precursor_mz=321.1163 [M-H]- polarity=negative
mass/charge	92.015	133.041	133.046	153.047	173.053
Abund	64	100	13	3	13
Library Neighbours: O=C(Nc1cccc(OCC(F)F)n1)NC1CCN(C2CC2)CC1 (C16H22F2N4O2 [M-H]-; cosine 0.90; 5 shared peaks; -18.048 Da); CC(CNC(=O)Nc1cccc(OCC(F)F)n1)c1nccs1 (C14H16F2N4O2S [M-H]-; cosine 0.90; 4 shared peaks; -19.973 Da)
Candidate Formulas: C15H16F2N4O2 (-1.7 ppm), C11H23N4O3PS (+2.3 ppm), C13H15F5N4 (+5.9 ppm); 51 CHNOPSFCl formulas within 10 ppm
Formula: C15H16F2N4O2
Fragments: 173.053 C7H7F2N2O-; 133.041 C7H5N2O-
Rdbe: 9
Groups: urea, pyridine
Smiles: CC(NC(=O)Nc1cccc(OCC(F)F)n1)c1ccncc1
Instrument: Bruker timsTOF Pro 2
Collision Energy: 40 eV
Ccs: 178.1
